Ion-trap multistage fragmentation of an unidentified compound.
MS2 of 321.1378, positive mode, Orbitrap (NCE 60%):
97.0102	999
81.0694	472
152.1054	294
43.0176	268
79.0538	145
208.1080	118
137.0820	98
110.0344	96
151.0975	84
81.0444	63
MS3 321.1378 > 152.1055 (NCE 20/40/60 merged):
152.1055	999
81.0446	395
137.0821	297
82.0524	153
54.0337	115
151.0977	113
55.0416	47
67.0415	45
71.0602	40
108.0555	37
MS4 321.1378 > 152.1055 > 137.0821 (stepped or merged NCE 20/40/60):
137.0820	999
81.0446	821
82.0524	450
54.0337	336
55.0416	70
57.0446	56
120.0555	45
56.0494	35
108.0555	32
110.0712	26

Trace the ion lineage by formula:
C15H21N4O2S+ -(C8H9O2S)-> C7H12N4+ -(CH3)-> C6H9N4+
1. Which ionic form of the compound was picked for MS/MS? [M+H]+
2. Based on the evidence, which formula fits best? C15H20N4O2S
3. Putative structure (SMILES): O=C(NCc1cccs1)Nc1cnn(CC2CCCCO2)c1
